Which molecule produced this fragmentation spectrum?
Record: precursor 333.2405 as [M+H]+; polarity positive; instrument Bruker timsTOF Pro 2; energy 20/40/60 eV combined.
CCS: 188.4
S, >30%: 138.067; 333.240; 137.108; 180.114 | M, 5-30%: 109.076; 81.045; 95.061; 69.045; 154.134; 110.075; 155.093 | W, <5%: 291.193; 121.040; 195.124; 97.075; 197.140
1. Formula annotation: C17H28N6O
2. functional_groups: urea; pyrazole
3. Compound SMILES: CCC(NC(=O)Nc1c(C)nn(C(C)C)c1C)c1cnn(CC)c1
